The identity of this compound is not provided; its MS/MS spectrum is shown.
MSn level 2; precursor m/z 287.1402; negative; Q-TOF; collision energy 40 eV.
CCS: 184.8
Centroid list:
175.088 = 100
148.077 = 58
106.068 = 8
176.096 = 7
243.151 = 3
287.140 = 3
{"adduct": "[M-H]-", "formula": "C16H20N2O3", "smiles": "O=C(NC1CC2CC(C(=O)O)CC21)c1cc(C)c(C)cn1"}
